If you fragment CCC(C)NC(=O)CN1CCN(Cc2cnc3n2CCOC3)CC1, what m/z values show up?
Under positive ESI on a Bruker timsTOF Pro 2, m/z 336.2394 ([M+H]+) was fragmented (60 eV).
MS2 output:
137.071[999] "C7H9N2O+"
125.071[294] "C6H9N2O+"
111.092[118] "C6H11N2+"
109.077[421] "C6H9N2+"
98.084[242] "C5H10N2+"
97.077[78] "C5H9N2+"
95.061[116] "C5H7N2+"
83.061[84] "C4H7N2+"
82.066[154] "C5H8N+"
81.045[162] "C4H5N2+"
80.050[102] "C5H6N+"
67.041[76] "C4H5N+"
Ion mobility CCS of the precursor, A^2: 191.8
